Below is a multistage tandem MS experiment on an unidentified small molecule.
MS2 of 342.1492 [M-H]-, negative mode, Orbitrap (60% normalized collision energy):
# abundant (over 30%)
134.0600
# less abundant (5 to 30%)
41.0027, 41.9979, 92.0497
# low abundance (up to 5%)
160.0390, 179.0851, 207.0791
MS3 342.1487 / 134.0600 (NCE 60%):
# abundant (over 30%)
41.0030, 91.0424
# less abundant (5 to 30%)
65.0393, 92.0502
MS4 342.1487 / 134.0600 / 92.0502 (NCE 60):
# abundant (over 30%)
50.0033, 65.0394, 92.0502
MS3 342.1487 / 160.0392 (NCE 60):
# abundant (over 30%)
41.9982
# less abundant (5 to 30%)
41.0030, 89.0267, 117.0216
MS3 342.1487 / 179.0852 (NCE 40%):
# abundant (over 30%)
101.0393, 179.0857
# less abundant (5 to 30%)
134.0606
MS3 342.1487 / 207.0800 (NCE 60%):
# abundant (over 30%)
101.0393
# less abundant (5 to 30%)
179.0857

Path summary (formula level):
C23H20NO2-, minus C14H14 gives C9H6NO2-
C23H20NO2-, minus C9H9NO2 gives C14H11-
C23H20NO2-, minus C8H9NO gives C15H11O-
Which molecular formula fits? C23H21NO2. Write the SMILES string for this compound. CC(=O)c1cccc(NC(=O)c2ccccc2CCc2ccccc2)c1.
